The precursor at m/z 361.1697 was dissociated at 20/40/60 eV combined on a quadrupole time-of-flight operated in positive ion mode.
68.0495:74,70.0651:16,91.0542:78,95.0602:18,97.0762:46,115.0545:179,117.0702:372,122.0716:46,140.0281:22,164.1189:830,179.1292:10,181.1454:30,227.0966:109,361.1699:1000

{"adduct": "[M+H]+", "neutral_mass": "360.1620", "formula": "C18H24N4O2S", "diagnostic_ions": "91.0542 = benzyl/tropylium", "name": "N-[2-(propan-2-yl)-5H,6H,7H,8H-[1,2,4]triazolo[1,5-a]pyridin-8-yl]-2,3-dihydro-1H-indene-2-sulfonamide", "smiles": "CC(C)c1nc2n(n1)CCCC2NS(=O)(=O)C1Cc2ccccc2C1"}
